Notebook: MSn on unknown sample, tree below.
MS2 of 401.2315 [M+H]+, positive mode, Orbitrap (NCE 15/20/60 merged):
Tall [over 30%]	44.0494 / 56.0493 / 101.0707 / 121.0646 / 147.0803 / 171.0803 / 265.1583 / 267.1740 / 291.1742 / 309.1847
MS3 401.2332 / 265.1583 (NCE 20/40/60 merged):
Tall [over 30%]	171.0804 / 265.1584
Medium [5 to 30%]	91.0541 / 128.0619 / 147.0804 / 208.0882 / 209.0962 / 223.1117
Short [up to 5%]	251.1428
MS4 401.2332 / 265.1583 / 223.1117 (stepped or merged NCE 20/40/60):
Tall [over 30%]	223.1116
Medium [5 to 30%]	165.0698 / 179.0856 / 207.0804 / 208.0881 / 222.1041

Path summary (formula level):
C24H33O5+, minus C5H12O4 gives C19H21O+, minus C3H6 gives C16H15O+
Which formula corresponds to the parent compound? C24H32O5
Proposed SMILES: CCC(=O)OC1(C(C)=O)CCC2C3CCC4=CC(=O)C=CC4(C)C3C(O)CC21C
Compound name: deprodone propionate
